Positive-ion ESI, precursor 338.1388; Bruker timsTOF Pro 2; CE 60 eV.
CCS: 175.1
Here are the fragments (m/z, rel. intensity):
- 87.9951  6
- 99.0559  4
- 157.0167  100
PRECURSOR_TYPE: [M+H]+. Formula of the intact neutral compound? C15H20ClN5O2. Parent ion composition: C15H21ClN5O2+. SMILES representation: Cc1nnc(CC2CCC(NC(=O)c3nn(C)c(C)c3Cl)C2)o1.
